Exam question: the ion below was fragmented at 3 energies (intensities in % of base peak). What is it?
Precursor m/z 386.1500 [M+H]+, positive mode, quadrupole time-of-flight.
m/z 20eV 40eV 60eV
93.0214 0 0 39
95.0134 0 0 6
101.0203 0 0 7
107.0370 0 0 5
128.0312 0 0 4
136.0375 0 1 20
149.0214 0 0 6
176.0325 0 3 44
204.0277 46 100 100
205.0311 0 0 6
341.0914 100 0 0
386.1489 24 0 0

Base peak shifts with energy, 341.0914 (C16H13F4N2O2+) first, then 204.0277 (C8H5F3NO2+) at the top of the ramp.
- What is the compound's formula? C18H19F4N3O2
- What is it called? N-[2-(dimethylamino)-2-(3-fluorophenyl)ethyl]-6-(2,2,2-trifluoroethoxy)pyridine-3-carboxamide
- Compound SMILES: CN(C)C(CNC(=O)c1ccc(OCC(F)(F)F)nc1)c1cccc(F)c1
